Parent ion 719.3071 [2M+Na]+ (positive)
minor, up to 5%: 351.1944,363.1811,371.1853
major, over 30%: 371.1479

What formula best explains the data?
C20H20N4O2
Which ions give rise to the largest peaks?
371.1479 C20H20N4NaO2+
Instrument:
Bruker timsTOF Pro 2
Collision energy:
20 eV
CCS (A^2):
278.7
